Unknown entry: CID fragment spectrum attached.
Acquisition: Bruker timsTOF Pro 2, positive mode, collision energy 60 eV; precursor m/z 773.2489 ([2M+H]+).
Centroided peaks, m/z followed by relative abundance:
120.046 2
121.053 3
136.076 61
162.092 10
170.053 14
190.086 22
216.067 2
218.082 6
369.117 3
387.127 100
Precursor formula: C38H33F4N8O6+. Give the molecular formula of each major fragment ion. 387.127 C19H17F2N4O3+; 190.086 C11H12NO2+; 170.053 C7H6F2N3+; 162.092 C10H12NO+; 136.076 C8H10NO+. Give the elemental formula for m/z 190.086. C11H12NO2+. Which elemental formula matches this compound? C19H16F2N4O3. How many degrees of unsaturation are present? 13. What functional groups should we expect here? lactam, methoxy, benzene ring, pyridine. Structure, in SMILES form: COc1ccccc1N1CC(c2nc(-c3ccc(C(F)F)nc3)no2)CC1=O. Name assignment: 4-{3-[6-(difluoromethyl)pyridin-3-yl]-1,2,4-oxadiazol-5-yl}-1-(2-methoxyphenyl)pyrrolidin-2-one.
